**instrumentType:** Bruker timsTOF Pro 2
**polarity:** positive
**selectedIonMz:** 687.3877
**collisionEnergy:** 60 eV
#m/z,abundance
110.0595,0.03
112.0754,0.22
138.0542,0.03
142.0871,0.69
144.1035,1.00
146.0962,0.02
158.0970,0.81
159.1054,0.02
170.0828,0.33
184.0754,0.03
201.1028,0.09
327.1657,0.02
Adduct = [2M+H]+
Formula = C19H25N3O3
Smiles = COC(=O)C1CCN(C(=O)NCCc2c[nH]c3c(C)cccc23)CC1
